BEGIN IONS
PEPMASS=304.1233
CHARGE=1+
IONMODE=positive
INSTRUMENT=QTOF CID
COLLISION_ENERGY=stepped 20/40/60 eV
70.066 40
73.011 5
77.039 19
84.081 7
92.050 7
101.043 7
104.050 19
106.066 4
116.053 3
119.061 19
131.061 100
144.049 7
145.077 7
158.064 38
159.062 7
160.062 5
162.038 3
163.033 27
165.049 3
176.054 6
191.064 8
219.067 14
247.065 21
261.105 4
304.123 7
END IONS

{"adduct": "[M+H]+", "neutral_mass": "303.1154", "precursor_ion": "C14H18N5OS+", "fragments": "247.065 C11H11N4OS+, 158.064 C7H12NOS+, 144.049 C6H10NOS+, 92.050 C6H6N+, 84.081 C5H10N+, 77.039 C6H5+, 73.011 C3H5S+, 70.066 C4H8N+", "diagnostic_ions": "77.039 = phenyl", "formula": "C14H17N5OS", "rdbe": "9", "groups": "amide; thioether; benzene ring", "name": "2-{[(1-phenyl-1H-1,2,3,4-tetrazol-5-yl)methyl]sulfanyl}-N-(prop-2-en-1-yl)propanamide", "smiles": "C=CCNC(=O)C(C)SCc1nnnn1-c1ccccc1"}
